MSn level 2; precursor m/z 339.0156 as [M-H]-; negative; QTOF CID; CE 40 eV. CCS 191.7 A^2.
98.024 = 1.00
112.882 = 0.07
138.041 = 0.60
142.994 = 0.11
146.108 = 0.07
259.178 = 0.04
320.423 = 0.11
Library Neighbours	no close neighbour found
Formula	C14H14BrFN2O2
Groups	amide, benzene ring, aryl fluoride, aryl bromide
Smiles	Cc1noc(C)c1NC(=O)CCc1cccc(F)c1Br
Name	3-(2-bromo-3-fluorophenyl)-N-(3,5-dimethyl-1,2-oxazol-4-yl)propanamide
